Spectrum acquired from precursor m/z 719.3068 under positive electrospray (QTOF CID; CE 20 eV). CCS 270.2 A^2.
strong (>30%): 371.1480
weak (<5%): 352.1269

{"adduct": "[2M+Na]+", "formula": "C20H20N4O2", "precursor_ion": "C40H40N8NaO4+"}
